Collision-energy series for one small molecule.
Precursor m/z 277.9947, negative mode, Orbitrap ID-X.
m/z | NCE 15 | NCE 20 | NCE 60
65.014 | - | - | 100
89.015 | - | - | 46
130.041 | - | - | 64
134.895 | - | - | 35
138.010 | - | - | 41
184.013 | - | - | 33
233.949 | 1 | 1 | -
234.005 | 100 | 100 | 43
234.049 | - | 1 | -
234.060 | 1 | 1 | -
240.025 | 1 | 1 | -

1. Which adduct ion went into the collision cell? [M-H]-
2. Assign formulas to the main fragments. 234.005 C8H4ClF3N3-; 184.013 C7HF3N3-; 130.041 C7H4N3-
3. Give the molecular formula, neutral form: C9H5ClF3N3O2
4. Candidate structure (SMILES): Cc1cc(C(F)(F)F)n2nc(C(=O)O)c(Cl)c2n1
